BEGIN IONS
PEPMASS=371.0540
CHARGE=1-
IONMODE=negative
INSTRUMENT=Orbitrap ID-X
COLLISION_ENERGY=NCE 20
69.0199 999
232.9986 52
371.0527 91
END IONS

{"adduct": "[M-H]-", "neutral_mass": "372.0616", "formula": "C13H11F3N6O2S", "groups": "amide, benzene ring, thiazole, trifluoromethyl", "smiles": "O=C(CCCn1cnnn1)Nc1nc2ccc(OC(F)(F)F)cc2s1"}
